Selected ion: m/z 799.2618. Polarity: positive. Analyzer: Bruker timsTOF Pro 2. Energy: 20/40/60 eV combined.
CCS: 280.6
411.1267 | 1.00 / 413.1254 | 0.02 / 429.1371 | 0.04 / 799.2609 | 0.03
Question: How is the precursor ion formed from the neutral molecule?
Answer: [2M+Na]+
Question: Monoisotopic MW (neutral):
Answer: 388.1358
Question: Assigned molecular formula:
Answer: C22H20N4OS
